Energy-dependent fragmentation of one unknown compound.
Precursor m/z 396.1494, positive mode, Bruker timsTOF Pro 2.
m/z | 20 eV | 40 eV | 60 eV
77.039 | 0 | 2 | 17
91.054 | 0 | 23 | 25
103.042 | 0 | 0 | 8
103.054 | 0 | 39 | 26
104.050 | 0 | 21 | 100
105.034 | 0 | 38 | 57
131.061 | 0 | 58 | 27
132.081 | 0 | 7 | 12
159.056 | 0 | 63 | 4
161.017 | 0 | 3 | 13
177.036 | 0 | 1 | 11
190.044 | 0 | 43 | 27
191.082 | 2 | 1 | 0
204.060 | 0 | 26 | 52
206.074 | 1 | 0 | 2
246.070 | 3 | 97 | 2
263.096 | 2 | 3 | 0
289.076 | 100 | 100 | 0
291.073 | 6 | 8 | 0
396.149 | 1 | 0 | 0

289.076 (C13H13N4O2S+) is most intense at low collision energy but is overtaken by 104.050 (C7H6N+) at high collision energy.
Which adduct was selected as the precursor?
[M+H]+
Identify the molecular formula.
C20H21N5O2S
Proposed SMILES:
CCn1c(SCC(=O)NC(=O)NCc2ccccc2)nnc1-c1ccccc1
